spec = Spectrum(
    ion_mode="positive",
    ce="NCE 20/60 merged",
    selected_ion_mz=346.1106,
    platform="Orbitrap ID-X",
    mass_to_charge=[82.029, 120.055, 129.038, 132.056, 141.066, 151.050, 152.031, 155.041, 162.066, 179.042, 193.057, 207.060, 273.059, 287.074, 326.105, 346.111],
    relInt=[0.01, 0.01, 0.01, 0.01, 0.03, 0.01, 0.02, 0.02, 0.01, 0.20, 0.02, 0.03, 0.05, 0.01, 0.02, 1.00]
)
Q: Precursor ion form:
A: [M+H]+
Q: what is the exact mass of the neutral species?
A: 345.1037
Q: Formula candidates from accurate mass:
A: C16H13F2N5O2 (-1.2 ppm), C10H23N3O6S2 (+1.4 ppm), C13H20ClN5O2S (+2.0 ppm), C12H22Cl2FN3O3 (+3.2 ppm), C11H16FN7O3S (+4.0 ppm); 38 CHNOPSFCl formulas within 5 ppm
Q: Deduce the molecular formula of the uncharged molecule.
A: C16H13F2N5O2
Q: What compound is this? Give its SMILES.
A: O=C(OC)c1cnn(-c2cc(Nc3c(F)cccc3F)ncn2)c1C
Q: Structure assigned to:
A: methyl 1-[6-(2,6-difluoroanilino)-4-pyrimidinyl]-5-methyl-1H-pyrazole-4-carboxylate
